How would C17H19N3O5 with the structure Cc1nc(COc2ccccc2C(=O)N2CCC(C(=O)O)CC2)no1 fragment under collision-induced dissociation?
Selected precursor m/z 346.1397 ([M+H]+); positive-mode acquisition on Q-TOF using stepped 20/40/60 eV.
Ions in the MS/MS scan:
# major (> 30 %)
121.029 [C7H5O2+]	217.061 [C11H9N2O3+]	346.140 [C17H20N3O5+]
# moderate (5–30 %)
175.051 [C9H7N2O2+]
# minor (≤ 5 %)
92.027	93.034 [C6H5O+]	97.040 [C4H5N2O+]
